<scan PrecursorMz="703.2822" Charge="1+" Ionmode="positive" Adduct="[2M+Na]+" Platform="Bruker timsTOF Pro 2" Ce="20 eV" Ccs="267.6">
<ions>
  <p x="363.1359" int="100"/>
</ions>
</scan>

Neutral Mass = 340.1457
Formula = C16H24N2O4S
